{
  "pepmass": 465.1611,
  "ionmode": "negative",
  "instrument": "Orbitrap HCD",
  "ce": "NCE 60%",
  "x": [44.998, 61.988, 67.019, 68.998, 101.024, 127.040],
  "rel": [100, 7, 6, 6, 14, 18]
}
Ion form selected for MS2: [M+HCOO]-
Give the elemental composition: C18H28O11
MS2 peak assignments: 127.040 C6H7O3-; 101.024 C4H5O3-; 68.998 C3HO2-; 67.019 C4H3O-; 44.998 CHO2-
Write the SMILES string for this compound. COC(=O)C1=COC(OC2OC(CO)C(O)C(O)C2O)C2C(C)OC(OC)CC12
Has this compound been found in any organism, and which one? Cornus officinalis, Sarracenia purpurea, Sarracenia alata
